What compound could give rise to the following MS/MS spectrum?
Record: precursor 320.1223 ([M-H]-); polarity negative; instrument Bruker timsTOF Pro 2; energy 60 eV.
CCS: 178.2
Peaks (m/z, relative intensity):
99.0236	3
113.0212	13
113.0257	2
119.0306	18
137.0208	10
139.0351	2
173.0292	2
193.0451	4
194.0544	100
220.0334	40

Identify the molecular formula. C16H17F2N3O2
Molecular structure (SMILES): c1(NC(=O)C2CCC(C)(C)O2)cc(-c2cccc(F)c2F)n[nH]1
